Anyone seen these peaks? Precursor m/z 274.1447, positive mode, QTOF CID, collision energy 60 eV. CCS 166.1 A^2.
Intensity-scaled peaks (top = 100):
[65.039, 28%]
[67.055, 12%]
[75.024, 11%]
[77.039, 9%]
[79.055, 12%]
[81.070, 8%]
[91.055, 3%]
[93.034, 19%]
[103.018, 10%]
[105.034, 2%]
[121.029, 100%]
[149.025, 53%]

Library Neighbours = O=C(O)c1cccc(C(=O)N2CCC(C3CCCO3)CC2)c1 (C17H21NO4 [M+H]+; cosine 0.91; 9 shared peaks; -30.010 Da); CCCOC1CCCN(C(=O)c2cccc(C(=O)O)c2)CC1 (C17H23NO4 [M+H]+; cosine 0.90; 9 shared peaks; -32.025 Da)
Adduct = [M+H]+
Formula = C16H19NO3
Diagnostic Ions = 105.034 = benzoyl, 77.039 = phenyl
Groups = carboxylic acid, amide, benzene ring, piperidine
Smiles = C1CC2CCCN(C(=O)c3cccc(C(=O)O)c3)C2C1
